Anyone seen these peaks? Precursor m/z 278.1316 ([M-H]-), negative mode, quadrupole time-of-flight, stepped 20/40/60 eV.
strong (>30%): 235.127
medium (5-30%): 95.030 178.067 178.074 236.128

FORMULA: C14H18FN3O2
NEUTRAL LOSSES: CHNO (isocyanic acid) to 235.127
GROUPS: amide; secondary amine; benzene ring; pyrrolidine; aryl fluoride
SMILES: CC1NCCC1C(=O)NC(C(N)=O)c1ccc(F)cc1
NAME: 2-(4-fluorophenyl)-2-[(2-methylpyrrolidin-3-yl)formamido]acetamide
